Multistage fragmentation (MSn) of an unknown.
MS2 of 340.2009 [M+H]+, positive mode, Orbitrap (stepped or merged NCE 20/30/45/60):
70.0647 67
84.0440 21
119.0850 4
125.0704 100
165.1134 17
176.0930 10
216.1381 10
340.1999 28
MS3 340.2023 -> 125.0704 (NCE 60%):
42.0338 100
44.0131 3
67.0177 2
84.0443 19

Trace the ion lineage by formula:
C20H26N3O2+ -(C14H17NO)-> C6H9N2O+
Molecular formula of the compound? C20H25N3O2. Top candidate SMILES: n1c(OC2CCN(C(=O)CCc3cccc(C)c3)C2)cc(C)nc1C.
